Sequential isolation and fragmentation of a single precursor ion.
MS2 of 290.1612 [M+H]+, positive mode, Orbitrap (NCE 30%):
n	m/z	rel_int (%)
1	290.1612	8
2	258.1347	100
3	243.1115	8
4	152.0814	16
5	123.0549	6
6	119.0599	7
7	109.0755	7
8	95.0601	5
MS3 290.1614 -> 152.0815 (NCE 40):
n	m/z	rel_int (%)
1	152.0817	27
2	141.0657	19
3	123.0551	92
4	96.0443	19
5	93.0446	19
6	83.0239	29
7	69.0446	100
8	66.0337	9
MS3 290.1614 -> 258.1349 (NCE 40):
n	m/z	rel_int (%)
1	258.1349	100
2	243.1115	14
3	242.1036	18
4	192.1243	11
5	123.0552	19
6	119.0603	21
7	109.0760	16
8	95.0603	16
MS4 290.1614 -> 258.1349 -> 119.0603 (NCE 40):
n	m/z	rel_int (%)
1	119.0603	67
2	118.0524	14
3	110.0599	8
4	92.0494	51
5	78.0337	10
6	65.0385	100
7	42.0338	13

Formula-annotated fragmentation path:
C14H20N5O2+ -(C7H10N2O)-> C7H10N3O+
C14H20N5O2+ -(CH4O)-> C13H16N5O+ -(C6H9N3O)-> C7H7N2+
FORMULA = C14H19N5O2
SMILES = COc1cc(C)nc(N2CC(OC)(c3ccnn3C)C2)n1
